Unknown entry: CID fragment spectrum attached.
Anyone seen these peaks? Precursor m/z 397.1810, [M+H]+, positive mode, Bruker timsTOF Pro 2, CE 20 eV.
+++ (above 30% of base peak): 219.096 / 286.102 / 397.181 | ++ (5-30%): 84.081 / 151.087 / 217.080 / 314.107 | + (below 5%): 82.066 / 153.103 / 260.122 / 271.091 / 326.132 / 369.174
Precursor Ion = C20H25N6OS+
Fragments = 314.107 C15H16N5OS+, 219.096 C12H15N2S+, 217.080 C12H13N2S+, 84.081 C5H10N+, 82.066 C5H8N+
Formula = C20H24N6OS
Groups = amide, secondary amine, benzene ring, piperidine, thiazole
Smiles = O=C(c1cn(C2CCNCC2)nn1)N1CCC(c2nc3ccccc3s2)CC1
Name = 2-{1-[1-(piperidin-4-yl)-1H-1,2,3-triazole-4-carbonyl]piperidin-4-yl}-1,3-benzothiazole
